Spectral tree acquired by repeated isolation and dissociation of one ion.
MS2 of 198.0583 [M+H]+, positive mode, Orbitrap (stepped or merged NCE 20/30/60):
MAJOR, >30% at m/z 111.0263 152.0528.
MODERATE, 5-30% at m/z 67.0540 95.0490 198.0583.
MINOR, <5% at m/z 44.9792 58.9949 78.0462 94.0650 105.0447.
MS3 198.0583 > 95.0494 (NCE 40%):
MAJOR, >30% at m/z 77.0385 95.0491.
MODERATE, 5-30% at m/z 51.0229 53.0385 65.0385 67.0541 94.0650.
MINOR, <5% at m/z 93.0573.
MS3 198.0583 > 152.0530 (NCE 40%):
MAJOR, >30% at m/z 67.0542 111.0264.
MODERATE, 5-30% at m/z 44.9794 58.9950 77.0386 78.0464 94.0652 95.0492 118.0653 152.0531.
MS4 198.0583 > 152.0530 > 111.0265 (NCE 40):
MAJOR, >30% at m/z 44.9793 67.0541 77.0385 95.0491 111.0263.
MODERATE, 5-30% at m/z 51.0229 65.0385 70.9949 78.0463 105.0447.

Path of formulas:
C9H12NO2S+ -(CH2O2)-> C8H10NS+ -(C2H3N)-> C6H7S+
1. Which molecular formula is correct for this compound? C9H11NO2S
2. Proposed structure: n1c(C)sc2c1C(C(=O)O)CCC2
